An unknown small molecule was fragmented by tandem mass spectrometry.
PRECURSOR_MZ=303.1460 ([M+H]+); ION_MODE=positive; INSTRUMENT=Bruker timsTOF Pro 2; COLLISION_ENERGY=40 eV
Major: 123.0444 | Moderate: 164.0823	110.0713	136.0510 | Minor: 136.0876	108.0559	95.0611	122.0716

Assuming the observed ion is [M+H]+, M is 303.1460 - 1.0073 = 302.1387 Da.
formula_candidates=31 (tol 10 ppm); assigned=C15H18N4O3; error=+2.8 ppm; rdbe=9
Consistent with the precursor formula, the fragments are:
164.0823 C8H10N3O+, loss of C7H9NO2
136.0876 C7H10N3+, loss of C8H9NO3
136.0510 C6H6N3O+, loss of C9H13NO2
123.0444 C7H7O2+, loss of C8H12N4O
110.0713 C5H8N3+, loss of C10H11NO3
108.0559 C5H6N3+, loss of C10H13NO3
95.0611 C5H7N2+, loss of C10H12N2O3
In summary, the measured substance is CCc1ccc(C(=O)NC2CCN(c3cnn(C)c3)C2=O)o1, of composition C15H18N4O3.
